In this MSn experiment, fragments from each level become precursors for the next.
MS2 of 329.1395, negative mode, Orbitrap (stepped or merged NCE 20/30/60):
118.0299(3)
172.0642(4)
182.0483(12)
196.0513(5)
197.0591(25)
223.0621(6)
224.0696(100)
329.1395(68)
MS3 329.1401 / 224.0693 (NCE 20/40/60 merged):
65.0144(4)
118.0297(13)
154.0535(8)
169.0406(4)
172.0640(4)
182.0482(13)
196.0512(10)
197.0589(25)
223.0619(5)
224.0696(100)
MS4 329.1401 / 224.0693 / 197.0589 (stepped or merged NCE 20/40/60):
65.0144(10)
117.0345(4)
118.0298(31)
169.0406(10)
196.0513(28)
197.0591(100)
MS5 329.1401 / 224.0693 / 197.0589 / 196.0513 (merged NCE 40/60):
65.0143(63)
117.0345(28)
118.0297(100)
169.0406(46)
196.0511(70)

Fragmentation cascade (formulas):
C20H17N4O-, minus C8H9 gives C12H8N4O-, minus CHN gives C11H7N3O-, minus H gives C11H6N3O-
Which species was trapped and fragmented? [M-H]-
Assigned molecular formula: C20H18N4O
Into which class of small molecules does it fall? Pyrroles / Substituted pyrroles
Structure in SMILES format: CC(Nc1ncnc2[nH]c(-c3ccc(O)cc3)cc12)c1ccccc1
